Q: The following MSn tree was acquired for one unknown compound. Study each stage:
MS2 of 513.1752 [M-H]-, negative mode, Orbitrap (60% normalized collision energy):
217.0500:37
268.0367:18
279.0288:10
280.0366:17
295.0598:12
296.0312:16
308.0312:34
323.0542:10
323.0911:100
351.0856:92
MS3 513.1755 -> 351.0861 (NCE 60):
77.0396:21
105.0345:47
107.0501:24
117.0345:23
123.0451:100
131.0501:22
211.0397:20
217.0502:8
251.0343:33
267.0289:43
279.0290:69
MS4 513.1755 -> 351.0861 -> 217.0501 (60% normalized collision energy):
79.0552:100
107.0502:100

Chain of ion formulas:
C27H29O10- -(C7H14O4)-> C20H15O6-
Provide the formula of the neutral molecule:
C27H30O10
How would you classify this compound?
Phenylpropanoids and polyketides > Flavonoids > Flavonoid glycosides
Classification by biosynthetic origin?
Shikimates and Phenylpropanoids > Flavonoids
Compound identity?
Baohuoside I
Connectivity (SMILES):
COc1ccc(-c2oc3c(CC=C(C)C)c(O)cc(O)c3c(=O)c2OC2OC(C)C(O)C(O)C2O)cc1
Family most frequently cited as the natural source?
Berberidaceae
